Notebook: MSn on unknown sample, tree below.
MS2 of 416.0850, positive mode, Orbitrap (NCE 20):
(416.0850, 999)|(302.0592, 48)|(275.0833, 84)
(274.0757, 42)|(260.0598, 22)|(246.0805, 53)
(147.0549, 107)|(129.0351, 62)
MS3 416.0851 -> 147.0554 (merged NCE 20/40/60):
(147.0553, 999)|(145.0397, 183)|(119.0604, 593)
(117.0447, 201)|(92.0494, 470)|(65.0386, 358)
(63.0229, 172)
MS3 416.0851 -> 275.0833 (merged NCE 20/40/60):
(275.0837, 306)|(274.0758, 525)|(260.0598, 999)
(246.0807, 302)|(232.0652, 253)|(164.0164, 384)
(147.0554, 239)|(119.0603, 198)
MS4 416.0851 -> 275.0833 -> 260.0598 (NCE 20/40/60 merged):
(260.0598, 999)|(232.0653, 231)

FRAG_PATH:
C18H18N5O3S2+ -(C6H5O2S)-> C12H13N5OS+ -(CH3)-> C11H10N5OS+
{"adduct": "[M+H]+", "formula": "C18H17N5O3S2", "name": "N-[5-(3-ethyl[1,2,4]triazolo[3,4-b][1,3,4]thiadiazol-6-yl)-2-methoxyphenyl]benzenesulfonamide", "smiles": "CCc1nnc2sc(-c3ccc(OC)c(NS(=O)(=O)c4ccccc4)c3)nn12"}
